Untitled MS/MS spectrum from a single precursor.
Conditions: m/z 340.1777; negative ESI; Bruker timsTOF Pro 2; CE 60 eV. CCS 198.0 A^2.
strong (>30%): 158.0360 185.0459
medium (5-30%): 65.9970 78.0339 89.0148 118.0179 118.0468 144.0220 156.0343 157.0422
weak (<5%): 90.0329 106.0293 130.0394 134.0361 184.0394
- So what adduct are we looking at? [M-H]-
- State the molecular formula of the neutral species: C18H23N5O2
- Propose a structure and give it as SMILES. n1cccn1-c1ccc(NC(=O)N2CCCC3(CCOCC3)C2)cn1
